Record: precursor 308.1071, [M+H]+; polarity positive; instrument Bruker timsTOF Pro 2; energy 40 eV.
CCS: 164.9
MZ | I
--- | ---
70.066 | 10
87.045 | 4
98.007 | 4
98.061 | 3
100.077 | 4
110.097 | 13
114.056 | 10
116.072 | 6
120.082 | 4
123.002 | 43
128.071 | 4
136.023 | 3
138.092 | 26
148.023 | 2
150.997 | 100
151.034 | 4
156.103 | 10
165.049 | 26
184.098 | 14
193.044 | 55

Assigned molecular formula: C14H17N3O3S
Can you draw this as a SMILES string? O=C(O)C1CCCN1CCCc1nc(-c2cccs2)no1
